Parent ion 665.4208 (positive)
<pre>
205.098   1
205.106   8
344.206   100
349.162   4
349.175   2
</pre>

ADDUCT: [2M+Na]+
FORMULA: C16H27N5O2
SMILES: COC1CC(c2nncn2C)N(C(=O)NC(C)C2CCCC2)C1
INSTRUMENT: Bruker timsTOF Pro 2
COLLISION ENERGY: stepped 20/40/60 eV
CCS: 258.3
